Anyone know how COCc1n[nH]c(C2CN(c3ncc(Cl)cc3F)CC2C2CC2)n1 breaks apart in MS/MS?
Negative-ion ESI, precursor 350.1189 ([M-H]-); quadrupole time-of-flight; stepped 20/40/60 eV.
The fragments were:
moz=192.114 | i=5 | label=C10H14N3O-; moz=279.113 | i=3 | label=C15H13N5O-; moz=286.087 | i=2 | label=C14H13ClN5-; moz=301.087 | i=6 | label=C15H14ClN4O-; moz=303.103 | i=2 | label=C15H16ClN4O-; moz=315.089 | i=4 | label=C15H14ClN5O-; moz=330.113 | i=51 | label=C16H17ClN5O-; moz=350.119 | i=100 | label=C16H18ClFN5O-.
Collision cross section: 187.1
